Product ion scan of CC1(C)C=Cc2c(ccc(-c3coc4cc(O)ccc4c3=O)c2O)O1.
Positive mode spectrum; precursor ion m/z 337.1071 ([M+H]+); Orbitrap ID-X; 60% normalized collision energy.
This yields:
137.0231;100  239.0701;50  201.0544;49  81.0696;47  295.0601;33 [C17H11O5+]  267.0650;29 [C16H11O4+]  283.0603;25  109.0645;17  79.0539;16  147.0438;14 [C9H7O2+]  183.0803;13  229.0496;13
